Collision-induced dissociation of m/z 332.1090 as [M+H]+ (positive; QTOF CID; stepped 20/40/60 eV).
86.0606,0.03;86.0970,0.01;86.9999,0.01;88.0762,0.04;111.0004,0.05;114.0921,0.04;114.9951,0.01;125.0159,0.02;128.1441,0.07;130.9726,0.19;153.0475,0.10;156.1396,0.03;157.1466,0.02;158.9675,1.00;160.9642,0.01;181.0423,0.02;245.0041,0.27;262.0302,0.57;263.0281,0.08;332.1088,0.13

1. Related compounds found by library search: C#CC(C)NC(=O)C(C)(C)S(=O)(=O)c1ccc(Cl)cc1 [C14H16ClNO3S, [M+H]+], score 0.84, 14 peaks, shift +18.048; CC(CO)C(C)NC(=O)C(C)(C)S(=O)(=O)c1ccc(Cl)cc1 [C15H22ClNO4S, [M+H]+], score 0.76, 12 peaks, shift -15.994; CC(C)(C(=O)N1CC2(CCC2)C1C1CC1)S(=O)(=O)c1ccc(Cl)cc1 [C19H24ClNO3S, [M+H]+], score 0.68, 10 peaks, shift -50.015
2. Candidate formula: C15H22ClNO3S
3. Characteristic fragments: 125.0159 = chlorobenzyl
4. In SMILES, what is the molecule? CC(C)C(C)NC(=O)C(C)(C)S(=O)(=O)c1ccc(Cl)cc1
